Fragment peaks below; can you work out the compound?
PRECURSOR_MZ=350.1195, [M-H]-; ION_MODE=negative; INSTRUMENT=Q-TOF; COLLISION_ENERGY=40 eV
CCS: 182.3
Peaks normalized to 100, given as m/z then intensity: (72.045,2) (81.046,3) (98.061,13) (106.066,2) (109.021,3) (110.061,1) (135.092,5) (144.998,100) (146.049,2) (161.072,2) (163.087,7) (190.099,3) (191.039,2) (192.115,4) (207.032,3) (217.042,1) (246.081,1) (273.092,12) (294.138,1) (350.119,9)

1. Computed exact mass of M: 351.1262
2. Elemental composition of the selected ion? C16H18ClFN5O-
3. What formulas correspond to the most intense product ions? 163.087 C9H11N2O-; 144.998 C5H3ClFN2-; 98.061 C5H8NO-
4. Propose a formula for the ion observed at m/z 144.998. C5H3ClFN2-
5. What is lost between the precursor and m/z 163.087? C7H7ClFN3
6. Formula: C16H19ClFN5O
7. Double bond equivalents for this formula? 9
8. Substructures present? lactam; aniline nitrogen; pyridine; pyrazole; aryl fluoride; aryl chloride
9. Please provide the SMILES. CN1C(=O)CCC(CNc2ncc(Cl)cc2F)C1c1cnn(C)c1
